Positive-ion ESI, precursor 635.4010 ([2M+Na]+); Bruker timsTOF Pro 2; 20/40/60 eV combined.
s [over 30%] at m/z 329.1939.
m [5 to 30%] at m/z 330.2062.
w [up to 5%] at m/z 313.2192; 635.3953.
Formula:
C16H26N4O2
